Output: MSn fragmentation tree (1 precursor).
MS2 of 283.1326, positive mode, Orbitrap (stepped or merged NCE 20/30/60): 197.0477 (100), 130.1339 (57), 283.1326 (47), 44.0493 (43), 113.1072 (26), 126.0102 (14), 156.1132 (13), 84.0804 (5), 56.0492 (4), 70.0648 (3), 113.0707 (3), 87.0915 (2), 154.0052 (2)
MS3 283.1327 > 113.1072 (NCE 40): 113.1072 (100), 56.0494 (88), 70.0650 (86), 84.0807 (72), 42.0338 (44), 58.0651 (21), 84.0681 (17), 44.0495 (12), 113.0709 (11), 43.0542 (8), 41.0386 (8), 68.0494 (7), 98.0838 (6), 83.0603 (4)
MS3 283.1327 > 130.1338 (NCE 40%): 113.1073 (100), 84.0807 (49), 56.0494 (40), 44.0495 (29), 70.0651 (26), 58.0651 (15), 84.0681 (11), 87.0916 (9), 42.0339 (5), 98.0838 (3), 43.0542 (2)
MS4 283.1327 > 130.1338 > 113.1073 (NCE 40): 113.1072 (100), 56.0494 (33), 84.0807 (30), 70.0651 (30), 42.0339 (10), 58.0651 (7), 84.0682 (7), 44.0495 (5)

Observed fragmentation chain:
C13H20ClN4O+ -(C7H7ClN2O)-> C6H13N2+
C13H20ClN4O+ -(C7H4ClNO)-> C6H16N3+ -(H3N)-> C6H13N2+
adduct	[M+H]+
formula	C13H19ClN4O
name	3-(4-Chlorophenyl)-1-[2-(piperazin-1-yl)ethyl]urea
smiles	O=C(NCCN1CCNCC1)Nc1ccc(Cl)cc1
